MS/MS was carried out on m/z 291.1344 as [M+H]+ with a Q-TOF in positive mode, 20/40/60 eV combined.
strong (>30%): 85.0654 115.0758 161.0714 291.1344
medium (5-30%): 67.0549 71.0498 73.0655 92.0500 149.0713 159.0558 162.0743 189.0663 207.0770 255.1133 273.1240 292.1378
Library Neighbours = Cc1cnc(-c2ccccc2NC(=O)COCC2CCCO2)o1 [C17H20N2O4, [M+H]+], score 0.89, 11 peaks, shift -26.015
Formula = C15H18N2O4
Fragments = 207.0770 C10H11N2O3+; 161.0714 C9H9N2O+; 159.0558 C9H7N2O+; 115.0758 C6H11O2+; 85.0654 C5H9O+
Rdbe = 8
Smiles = Cc1nc2c(NC(=O)COCC3CCCO3)cccc2o1
